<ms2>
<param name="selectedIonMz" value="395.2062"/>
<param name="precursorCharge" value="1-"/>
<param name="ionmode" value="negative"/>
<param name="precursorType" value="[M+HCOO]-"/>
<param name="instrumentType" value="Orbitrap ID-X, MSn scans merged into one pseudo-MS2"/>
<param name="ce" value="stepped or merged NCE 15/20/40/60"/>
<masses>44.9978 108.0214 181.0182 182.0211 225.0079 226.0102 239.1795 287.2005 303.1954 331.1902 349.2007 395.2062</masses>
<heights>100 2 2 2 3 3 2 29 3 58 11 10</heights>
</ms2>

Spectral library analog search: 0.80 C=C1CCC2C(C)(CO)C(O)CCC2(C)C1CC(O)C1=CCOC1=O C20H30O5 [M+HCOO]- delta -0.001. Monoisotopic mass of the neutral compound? 350.2093. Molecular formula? C20H30O5. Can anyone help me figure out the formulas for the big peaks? 331.1902 C20H27O4-; 287.2005 C19H27O2-; 44.9978 CHO2-. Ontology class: Gamma butyrolactones. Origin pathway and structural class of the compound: Terpenoids / Diterpenoids / Labdane diterpenoids. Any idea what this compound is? Andrographolide. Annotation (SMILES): C=C1CCC2C(C)(CO)C(O)CCC2(C)C1CC=C1C(=O)OCC1O. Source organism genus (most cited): Andrographis.
